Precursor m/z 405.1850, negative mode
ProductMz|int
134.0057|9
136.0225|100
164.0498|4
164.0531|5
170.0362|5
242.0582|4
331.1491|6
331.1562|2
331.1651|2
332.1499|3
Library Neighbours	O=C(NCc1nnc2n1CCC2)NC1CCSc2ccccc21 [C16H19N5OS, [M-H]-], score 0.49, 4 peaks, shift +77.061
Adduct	[M+HCOO]-
Formula	C20H28N2O2S
Fragments	331.1491 C18H23N2O2S-, 164.0531 C9H10NS-, 136.0225 C7H6NS-, 134.0057 C7H4NS-
Groups	amide, thioether, benzene ring, piperidine
Smiles	CC(C)(C)C(=O)N1CCC(C(=O)NC2CCSc3ccccc32)CC1
Instrument	Bruker timsTOF Pro 2
Collision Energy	60 eV
Ccs	206.2
